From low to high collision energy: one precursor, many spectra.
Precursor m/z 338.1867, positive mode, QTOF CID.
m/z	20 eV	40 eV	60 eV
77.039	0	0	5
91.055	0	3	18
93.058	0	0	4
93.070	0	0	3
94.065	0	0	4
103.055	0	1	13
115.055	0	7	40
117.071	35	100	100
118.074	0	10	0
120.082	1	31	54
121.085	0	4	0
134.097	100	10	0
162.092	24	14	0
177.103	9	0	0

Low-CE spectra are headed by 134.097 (C9H12N+); high-CE spectra are headed by 117.071 (C9H9+).
1. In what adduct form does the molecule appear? [M+H]+
2. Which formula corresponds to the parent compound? C20H23N3O2
3. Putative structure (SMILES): CC(=O)Nc1cccc(C(C)NC(=O)NC2Cc3ccccc3C2)c1
